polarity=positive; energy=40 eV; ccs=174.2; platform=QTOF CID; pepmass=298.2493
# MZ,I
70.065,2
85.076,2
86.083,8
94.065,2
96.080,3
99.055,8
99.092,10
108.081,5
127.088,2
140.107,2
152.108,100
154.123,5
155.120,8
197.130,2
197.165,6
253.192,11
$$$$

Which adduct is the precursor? [M+H]+. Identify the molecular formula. C16H31N3O2. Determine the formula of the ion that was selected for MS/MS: C16H32N3O2+. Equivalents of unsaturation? 3. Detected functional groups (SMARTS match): amide, tertiary amine, pyrrolidine. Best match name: N-(butan-2-yl)-2-[4-(dimethylamino)-8-oxa-2-azaspiro[4.5]decan-2-yl]acetamide. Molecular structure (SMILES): CCC(C)NC(=O)CN1CC(N(C)C)C2(CCOCC2)C1.
